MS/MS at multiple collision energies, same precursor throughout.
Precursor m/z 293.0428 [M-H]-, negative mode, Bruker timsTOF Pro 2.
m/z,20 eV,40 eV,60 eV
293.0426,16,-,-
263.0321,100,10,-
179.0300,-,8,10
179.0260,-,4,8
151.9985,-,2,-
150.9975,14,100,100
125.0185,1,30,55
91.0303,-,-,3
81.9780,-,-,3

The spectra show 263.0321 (C12H11N2OS2-) as the strongest signal at low energy, with 150.9975 (C6H3N2OS-) taking its place at high energy.
fragments	263.0321 C12H11N2OS2-; 150.9975 C6H3N2OS-; 125.0185 C5H5N2S-
formula	C13H14N2O2S2
smiles	s1ccc(CC)c1C(=O)Nc1nc2c(s1)COCC2
